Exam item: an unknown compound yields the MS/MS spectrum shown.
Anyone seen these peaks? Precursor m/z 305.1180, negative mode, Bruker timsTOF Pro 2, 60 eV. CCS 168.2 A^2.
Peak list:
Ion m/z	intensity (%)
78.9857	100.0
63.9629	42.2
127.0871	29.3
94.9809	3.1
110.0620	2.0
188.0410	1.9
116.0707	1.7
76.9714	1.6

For [M-H]- the neutral molecule weighs 305.1180 + 1.0073 = 306.1253.
Accurate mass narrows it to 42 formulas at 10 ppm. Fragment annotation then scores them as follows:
C12H22N2O5S +1.1 ppm, 99%
C10H19FN6O2S -7.0 ppm, 98%
C11H23N4O2PS -8.7 ppm, 100%
C10H21F3N2O3S +9.1 ppm, 99%
Coverage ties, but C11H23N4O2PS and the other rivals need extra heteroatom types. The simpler C12H22N2O5S is right (+1.1 ppm; RDBE 3).
Peak-by-peak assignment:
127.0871 C6H11N2O-, loss of C6H10O4S
78.9857 CH3O2S-, loss of C11H18N2O3
63.9629 O2S-, loss of C12H21N2O3
Interpreted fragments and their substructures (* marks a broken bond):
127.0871 *NC(=O)C1CCCCN1*
78.9857 *S(C)(=O)=O
Best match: O=C(O)C(C)(C)CNC(=O)C1CCCCN1S(C)(=O)=O [C12H22N2O5S]
